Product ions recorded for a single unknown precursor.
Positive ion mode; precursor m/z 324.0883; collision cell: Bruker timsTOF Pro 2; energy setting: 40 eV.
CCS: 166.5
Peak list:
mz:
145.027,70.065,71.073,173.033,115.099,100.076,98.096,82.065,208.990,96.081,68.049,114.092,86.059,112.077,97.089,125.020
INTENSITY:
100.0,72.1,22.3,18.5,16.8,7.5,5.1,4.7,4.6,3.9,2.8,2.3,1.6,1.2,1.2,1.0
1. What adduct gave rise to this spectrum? [M+H]+
2. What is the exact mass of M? 323.0803
3. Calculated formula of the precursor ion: C13H17F3NO3S+
4. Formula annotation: C13H16F3NO3S
5. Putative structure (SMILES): CC1CN(S(=O)(=O)c2ccc(C(F)(F)F)cc2)CC(C)O1
